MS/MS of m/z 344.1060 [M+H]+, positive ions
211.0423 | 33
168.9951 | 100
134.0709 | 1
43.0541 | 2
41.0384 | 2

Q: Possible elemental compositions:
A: C16H19ClFNO4 (+0.2 ppm), C17H17N3O3S (-1.0 ppm), C25H13NO (-2.9 ppm), C10H14FN9O2S (+3.5 ppm), C8H17F4N3O7 (-4.5 ppm); 39 CHNOPSFCl formulas within 5 ppm
Q: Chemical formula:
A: C17H17N3O3S
Q: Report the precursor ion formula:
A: C17H18N3O3S+
Q: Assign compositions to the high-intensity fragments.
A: 211.0423 C10H11O3S+, 168.9951 C7H5O3S+
Q: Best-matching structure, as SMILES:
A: CCCS(=O)(=O)c1ccccc1C(=O)Nc1nc2ccccc2[nH]1
Q: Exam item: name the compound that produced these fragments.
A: N-(1H-1,3-benzodiazol-2-yl)-2-(propane-1-sulfonyl)benzamide
Q: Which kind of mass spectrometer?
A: Orbitrap ID-X
Q: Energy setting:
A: NCE 30%
